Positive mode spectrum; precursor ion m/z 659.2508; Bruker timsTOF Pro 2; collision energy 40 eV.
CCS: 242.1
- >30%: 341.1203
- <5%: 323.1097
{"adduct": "[2M+Na]+", "formula": "C13H17F3N4O2", "precursor_ion": "C26H34F6N8NaO4+"}
